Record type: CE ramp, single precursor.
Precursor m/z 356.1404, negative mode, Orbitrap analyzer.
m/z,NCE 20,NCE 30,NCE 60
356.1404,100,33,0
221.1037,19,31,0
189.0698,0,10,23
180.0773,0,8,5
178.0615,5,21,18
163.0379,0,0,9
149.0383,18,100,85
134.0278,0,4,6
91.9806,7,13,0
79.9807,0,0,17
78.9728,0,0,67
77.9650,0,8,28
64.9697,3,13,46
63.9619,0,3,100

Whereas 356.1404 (C14H22N5O4S-) is the most intense fragment under gentle conditions, 63.9619 (O2S-) prevails under harsh ones.
Adduct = [M-H]-
Fragments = 221.1037 C10H13N4O2-; 189.0698 C7H13N2O2S-; 178.0615 C8H8N3O2-; 149.0383 C4H9N2O2S-; 91.9806 CH2NO2S-; 79.9807 H2NO2S-; 78.9728 HNO2S-; 77.9650 NO2S-
Formula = C14H23N5O4S
Smiles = Cn1c(N2CCC(NS(=O)(=O)N3CCCC3)C2)cc(=O)n(C)c1=O
